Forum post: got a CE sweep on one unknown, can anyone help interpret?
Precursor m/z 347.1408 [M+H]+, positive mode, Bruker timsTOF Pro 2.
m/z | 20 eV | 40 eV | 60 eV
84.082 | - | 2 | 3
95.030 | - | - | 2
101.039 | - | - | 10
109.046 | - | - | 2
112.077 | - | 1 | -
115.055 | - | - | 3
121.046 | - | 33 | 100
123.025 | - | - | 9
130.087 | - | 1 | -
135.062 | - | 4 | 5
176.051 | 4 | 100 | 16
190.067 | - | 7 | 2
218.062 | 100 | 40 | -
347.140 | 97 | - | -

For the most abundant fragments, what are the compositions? 218.062 C12H9FNO2+, 176.051 C10H7FNO+
So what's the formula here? C18H19FN2O4
Which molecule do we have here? 1-{3-[5-(4-fluorophenyl)-1,3-oxazol-2-yl]propanoyl}-3-methylpyrrolidine-3-carboxylic acid
What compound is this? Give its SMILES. c1cc(-c2cnc(CCC(=O)N3CCC(C)(C(=O)O)C3)o2)ccc1F
